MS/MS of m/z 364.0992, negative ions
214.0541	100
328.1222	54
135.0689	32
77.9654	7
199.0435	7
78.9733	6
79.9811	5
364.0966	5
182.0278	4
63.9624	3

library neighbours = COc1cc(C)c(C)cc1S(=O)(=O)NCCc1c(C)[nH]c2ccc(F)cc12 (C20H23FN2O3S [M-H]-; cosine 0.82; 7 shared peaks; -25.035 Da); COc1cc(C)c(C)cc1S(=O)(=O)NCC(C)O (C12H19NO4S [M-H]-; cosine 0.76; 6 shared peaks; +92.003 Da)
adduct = [M+Cl]-
formula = C15H23NO5S
fragments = 328.1222 C15H22NO5S-, 214.0541 C9H12NO3S-, 199.0435 C9H11O3S-, 78.9733 HNO2S-, 77.9654 NO2S-
rdbe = 5
groups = alcohol, methoxy, sulfonamide, benzene ring
smiles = COc1cc(C)c(C)cc1S(=O)(=O)NCC1(O)CCOCC1
instrument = Orbitrap ID-X, MSn scans merged into one pseudo-MS2
collision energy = NCE 15/20/40/60 merged
